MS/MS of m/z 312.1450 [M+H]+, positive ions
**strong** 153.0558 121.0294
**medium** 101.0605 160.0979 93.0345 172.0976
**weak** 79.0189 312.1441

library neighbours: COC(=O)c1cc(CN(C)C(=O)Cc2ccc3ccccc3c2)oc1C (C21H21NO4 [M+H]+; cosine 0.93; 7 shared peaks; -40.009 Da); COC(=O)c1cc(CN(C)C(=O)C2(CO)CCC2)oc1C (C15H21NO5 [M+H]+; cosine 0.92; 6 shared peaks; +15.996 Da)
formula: C15H21NO6
fragments: 160.0979 C7H14NO3+; 153.0558 C8H9O3+; 121.0294 C7H5O2+; 101.0605 C5H9O2+; 93.0345 C6H5O+
smiles: COC(=O)c1cc(CN(C)C(=O)C2(CO)CCCO2)oc1C
name: methyl 5-({1-[2-(hydroxymethyl)oxolan-2-yl]-N-methylformamido}methyl)-2-methylfuran-3-carboxylate
instrument: Bruker timsTOF Pro 2
collision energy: 20/40/60 eV combined
ccs: 174.2
